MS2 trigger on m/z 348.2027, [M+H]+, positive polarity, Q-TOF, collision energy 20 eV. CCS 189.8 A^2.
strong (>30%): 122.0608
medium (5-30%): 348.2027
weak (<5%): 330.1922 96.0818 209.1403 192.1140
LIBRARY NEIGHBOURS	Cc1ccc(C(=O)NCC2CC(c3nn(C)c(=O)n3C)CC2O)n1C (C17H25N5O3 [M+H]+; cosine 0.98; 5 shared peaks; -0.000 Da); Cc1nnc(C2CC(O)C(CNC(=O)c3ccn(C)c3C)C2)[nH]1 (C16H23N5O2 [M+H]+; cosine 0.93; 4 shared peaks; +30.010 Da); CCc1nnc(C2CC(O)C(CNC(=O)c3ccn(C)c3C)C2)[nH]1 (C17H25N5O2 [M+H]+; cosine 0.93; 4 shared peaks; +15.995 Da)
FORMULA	C17H25N5O3
FRAGMENTS	330.1922 C17H24N5O2+; 122.0608 C7H8NO+
NEUTRAL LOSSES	H2O (water) to 330.1922
SMILES	Cc1ccn(C)c1C(=O)NCC1CC(c2nn(C)c(=O)n2C)CC1O
